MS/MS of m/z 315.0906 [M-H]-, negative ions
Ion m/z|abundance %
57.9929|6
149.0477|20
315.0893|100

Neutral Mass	316.0979
Formula	C17H17ClN2O2
Smiles	O=C(NO)c1ccc(CN2CCCc3cc(Cl)ccc32)cc1
Instrument	Orbitrap ID-X
Collision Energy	20% (normalized)
